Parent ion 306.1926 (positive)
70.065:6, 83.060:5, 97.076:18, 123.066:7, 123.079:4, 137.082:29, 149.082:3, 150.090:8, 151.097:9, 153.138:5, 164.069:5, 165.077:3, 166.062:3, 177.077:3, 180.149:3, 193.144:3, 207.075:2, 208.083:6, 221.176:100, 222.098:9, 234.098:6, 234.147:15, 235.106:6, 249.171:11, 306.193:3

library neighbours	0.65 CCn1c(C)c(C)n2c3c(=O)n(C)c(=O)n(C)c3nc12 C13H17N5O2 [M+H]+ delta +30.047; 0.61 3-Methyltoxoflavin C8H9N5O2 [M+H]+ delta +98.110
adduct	[M+H]+
formula	C15H23N5O2
fragments	222.098 C9H12N5O2+; 151.097 C7H11N4+; 150.090 C7H10N4+; 137.082 C6H9N4+; 70.065 C4H8N+
groups	imidazole, pyrimidine
smiles	CCCCCN1CCCn2c1nc1c2c(=O)n(C)c(=O)n1C
instrument	Orbitrap ID-X
collision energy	NCE 60%
